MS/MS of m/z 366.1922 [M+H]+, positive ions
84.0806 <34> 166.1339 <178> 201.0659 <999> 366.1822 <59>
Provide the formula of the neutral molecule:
C20H23N5O2
Present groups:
urea; benzene ring; pyridine; piperidine; pyrazole
Assigned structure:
C1CN(C(=O)Nc2ccc3ccc(=O)n(C)c3c2)CCC1c1cn[nH]c1C
MS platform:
Orbitrap ID-X
Which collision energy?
30% (normalized)
